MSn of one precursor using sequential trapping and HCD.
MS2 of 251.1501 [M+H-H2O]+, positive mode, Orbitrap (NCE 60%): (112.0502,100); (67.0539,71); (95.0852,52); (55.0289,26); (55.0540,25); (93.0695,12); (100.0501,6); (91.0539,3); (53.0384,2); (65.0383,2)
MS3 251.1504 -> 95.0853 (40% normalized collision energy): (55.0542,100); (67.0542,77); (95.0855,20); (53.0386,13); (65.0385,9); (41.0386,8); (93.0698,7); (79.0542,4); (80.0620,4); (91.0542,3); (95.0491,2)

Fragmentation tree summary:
C12H19N4O2+ -(C5H8N4O2)-> C7H11+
Q: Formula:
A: C12H20N4O3
Q: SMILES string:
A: Cn1cnn(CC(=O)NCC2(O)CCCCC2)c1=O
